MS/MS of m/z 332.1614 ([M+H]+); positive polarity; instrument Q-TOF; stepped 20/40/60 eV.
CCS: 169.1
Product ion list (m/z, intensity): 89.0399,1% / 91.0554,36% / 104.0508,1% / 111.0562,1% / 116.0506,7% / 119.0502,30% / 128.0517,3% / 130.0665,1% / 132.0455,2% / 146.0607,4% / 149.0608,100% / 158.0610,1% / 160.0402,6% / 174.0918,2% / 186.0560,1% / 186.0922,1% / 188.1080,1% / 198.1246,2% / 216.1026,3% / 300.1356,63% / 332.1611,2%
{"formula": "C17H21N3O4", "smiles": "COCc1ccccc1C(=O)N1CC(C)OC(c2nnc(C)o2)C1"}
